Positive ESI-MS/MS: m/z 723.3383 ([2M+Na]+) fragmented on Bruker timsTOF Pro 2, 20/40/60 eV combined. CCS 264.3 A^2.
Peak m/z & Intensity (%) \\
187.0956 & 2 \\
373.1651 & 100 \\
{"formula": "C20H22N4O2", "smiles": "COc1cc2ccccc2cc1C(=O)N1CCCC(c2nncn2C)C1"}
